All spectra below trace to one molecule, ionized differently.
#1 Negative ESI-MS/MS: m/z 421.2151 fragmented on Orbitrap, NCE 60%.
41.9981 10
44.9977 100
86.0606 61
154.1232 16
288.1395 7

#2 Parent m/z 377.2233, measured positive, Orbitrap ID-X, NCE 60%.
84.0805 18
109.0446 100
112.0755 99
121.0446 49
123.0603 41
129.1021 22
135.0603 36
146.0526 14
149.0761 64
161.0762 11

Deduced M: 376.2169 from 421.2151 as [M+HCOO]-, 376.2160 from 377.2233 as [M+H]+.
{"formula": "C21H29FN2O3", "fragments": "from the [M+H]+ precursor, 149.0761 C10H10F+, 123.0603 C8H8F+, 121.0446 C8H6F+, 112.0755 C6H10NO+, 109.0446 C7H6F+", "name": "N-[4-(4-fluorophenyl)oxan-4-yl]-1-(2-methylpropanoyl)piperidine-4-carboxamide", "smiles": "CC(C)C(=O)N1CCC(C(=O)NC2(c3ccc(F)cc3)CCOCC2)CC1"}
